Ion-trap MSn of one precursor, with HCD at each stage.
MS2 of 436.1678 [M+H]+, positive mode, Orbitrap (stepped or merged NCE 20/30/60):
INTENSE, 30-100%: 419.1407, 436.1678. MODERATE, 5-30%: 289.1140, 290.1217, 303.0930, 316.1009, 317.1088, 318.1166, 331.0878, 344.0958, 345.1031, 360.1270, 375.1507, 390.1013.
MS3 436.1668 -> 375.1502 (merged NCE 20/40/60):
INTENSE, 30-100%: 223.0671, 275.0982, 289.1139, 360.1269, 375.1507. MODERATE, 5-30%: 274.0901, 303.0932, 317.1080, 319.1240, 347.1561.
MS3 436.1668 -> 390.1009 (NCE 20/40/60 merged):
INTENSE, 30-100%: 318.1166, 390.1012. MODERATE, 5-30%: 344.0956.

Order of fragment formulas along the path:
C24H23FN3O4+ -(CH3NO2)-> C23H20FN2O2+
C24H23FN3O4+ -(C2H8N)-> C22H15FN2O4+
FORMULA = C24H22FN3O4
SMILES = O=c1c2c(cc3n1Cc1c-3nc3cc(F)c(C)c4c3c1C(N)CC4)C(O)(CC)C(=O)OC2
NAME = Exatecan
